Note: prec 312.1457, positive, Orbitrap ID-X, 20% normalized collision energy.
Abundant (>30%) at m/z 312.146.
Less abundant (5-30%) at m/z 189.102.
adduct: [M+H]+
candidate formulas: C16H17N5O2 (+0.6 ppm), C16H25NOS2 (+2.1 ppm), C11H20F3N5S (-2.3 ppm), C11H18ClN9 (+3.4 ppm), C15H21NO6 (+4.9 ppm); 14 CHNOPSFCl formulas within 5 ppm
formula: C16H17N5O2
fragments: 189.102 C11H13N2O+
smiles: n1(C)cc(NC(=O)c2cc(-c3ccc(OC)cc3)nn2C)cn1
